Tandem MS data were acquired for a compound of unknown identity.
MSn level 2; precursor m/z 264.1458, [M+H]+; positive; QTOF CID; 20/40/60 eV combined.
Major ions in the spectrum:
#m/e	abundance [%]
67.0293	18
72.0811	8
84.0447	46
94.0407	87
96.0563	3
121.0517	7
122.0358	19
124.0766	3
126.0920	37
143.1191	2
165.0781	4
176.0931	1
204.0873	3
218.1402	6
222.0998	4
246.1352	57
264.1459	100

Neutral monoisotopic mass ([M+H]+): 264.1458 - 1.0073 = 263.1385 Da
A 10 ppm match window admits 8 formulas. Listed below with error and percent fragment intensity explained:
C12H17N5O2 +1.1 ppm, 45%
C12H25NOS2 +2.9 ppm, 37%
C9H18FN5O3 -3.2 ppm, 32%
C10H22N3O3P -5.1 ppm, 24%
C11H21NO6 +6.2 ppm, 19%
With C12H17N5O2, the peak at m/z 67.0293 becomes C3H3N2+; with C12H25NOS2 it stays unassigned.
Given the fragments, C12H17N5O2 is the most plausible formula (+1.1 ppm; RDBE 7).
How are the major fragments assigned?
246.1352 C12H16N5O+, loss of water (H2O)
126.0920 C7H12NO+, loss of C5H6N4O
122.0358 C5H4N3O+, loss of C7H14N2O
94.0407 C4H4N3+, loss of C8H14N2O2
84.0447 C4H6NO+, loss of C8H12N4O
Match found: C12H17N5O2 / CC(C)N1CCC(NC(=O)c2nccnc2N)C1=O
